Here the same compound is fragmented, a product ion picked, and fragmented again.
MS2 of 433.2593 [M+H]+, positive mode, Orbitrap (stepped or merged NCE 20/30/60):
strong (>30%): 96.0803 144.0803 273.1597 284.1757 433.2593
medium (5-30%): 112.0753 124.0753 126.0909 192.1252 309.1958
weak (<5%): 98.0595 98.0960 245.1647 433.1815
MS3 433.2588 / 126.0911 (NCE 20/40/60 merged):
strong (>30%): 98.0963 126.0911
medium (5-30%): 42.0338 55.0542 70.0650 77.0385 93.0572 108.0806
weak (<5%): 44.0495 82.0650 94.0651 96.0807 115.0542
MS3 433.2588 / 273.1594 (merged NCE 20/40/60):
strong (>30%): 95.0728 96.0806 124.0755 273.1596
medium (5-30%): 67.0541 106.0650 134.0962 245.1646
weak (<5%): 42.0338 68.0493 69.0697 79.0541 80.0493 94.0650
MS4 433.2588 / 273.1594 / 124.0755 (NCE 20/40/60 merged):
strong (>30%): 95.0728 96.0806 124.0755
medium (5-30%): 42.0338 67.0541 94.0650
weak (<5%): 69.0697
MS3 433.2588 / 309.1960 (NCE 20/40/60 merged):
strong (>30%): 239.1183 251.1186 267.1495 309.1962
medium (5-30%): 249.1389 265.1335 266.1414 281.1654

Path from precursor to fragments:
C26H33N4O2+, minus C19H21N3O gives C7H12NO+
C26H33N4O2+, minus C10H12N2 gives C16H21N2O2+, minus C9H11NO gives C7H10NO+
FORMULA	C26H32N4O2
SMILES	Cc1cc(C)cc(NC(=O)CN2CCC(C(=O)NCCc3c[nH]c4ccccc34)CC2)c1
